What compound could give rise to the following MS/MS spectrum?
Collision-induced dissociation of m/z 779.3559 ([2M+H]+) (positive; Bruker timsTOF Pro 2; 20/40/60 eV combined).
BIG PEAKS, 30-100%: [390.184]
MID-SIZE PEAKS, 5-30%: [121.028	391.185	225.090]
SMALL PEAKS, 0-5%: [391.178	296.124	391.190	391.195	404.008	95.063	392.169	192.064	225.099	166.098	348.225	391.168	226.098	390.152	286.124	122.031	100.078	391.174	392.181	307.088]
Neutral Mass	389.1739
Fragments	225.090 C15H13O2+; 121.028 C7H5O2+
Formula	C23H23N3O3
Smiles	CC(Oc1ccc(C(=O)NCCC(=O)Nc2cccnc2)cc1)c1ccccc1
Name	3-{[4-(1-phenylethoxy)phenyl]formamido}-N-(pyridin-3-yl)propanamide
